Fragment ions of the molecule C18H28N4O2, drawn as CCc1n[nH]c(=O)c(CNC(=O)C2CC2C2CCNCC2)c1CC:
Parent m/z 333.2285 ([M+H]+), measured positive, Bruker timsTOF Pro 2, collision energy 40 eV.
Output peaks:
| m/z | Intensität |
| ---: | ---: |
| 182.1296 | 16 |
| 165.1028 | 87 |
| 152.1075 | 100 |
| 137.1080 | 19 |
| 124.0764 | 8 |
| 108.0815 | 13 |
| 96.0816 | 10 |
| 84.0452 | 15 |
CCS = 185.4
